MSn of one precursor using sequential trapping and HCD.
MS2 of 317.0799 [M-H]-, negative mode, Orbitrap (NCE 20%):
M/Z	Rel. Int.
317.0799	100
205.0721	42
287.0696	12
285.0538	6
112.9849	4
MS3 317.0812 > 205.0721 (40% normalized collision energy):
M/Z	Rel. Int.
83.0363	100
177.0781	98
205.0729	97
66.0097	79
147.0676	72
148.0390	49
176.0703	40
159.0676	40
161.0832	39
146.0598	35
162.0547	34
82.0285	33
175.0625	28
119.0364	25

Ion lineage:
C15H14ClN4O2- -(C6H5Cl)-> C9H9N4O2-
What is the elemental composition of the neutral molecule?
C15H15ClN4O2
Deduced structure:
O(C)C(=O)C1=C(CC)N=C2N=CNN2C1c1ccccc1Cl
